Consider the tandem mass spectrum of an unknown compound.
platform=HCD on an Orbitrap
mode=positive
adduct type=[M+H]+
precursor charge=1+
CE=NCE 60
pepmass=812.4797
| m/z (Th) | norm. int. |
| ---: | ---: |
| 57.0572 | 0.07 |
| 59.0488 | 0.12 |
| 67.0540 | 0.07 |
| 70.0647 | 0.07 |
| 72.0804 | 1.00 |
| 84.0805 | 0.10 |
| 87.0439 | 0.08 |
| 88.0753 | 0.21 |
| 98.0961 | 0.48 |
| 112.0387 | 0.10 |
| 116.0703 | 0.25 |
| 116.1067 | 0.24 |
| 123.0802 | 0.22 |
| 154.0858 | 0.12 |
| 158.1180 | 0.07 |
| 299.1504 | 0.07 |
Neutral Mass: 811.4731
Precursor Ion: C43H66N5O10+
Fragments: 116.0703 C5H10NO2+, 98.0961 C6H12N+, 72.0804 C4H10N+
Formula: C43H65N5O10
Rdbe: 14
Class: Organooxygen compounds / Carbohydrates and carbohydrate conjugates
Groups: lactone; ketone; alcohol; methoxy; tertiary amine; carbamate; pyridine
Smiles: CCC1OC(=O)C(C)C(=O)C(C)C(OC2OC(C)CC(N(C)C)C2O)C(C)(OC)CC(C)C(=O)C(C)C2N(CCCCn3cnc(-c4cccnc4)c3)C(=O)OC12C
Name: Telithromycin
